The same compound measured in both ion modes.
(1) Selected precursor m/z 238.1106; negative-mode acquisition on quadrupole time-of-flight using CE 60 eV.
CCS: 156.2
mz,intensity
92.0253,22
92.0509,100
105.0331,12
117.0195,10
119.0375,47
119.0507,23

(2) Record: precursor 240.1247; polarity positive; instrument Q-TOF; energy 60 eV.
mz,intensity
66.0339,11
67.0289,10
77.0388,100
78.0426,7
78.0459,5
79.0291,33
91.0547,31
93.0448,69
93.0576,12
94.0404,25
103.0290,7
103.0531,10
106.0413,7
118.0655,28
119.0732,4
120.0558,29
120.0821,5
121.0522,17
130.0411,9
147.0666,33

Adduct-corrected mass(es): 239.1179 from 238.1106 as [M-H]-, 239.1174 from 240.1247 as [M+H]+.
Anyone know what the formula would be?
C13H13N5
Annotated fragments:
from the [M+H]+ precursor, 147.0666 C7H7N4+, 93.0448 C5H5N2+, 91.0547 C7H7+, 79.0291 C4H3N2+, 77.0388 C6H5+
Structure, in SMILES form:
N#Cc1nccnc1NCCNc1ccccc1
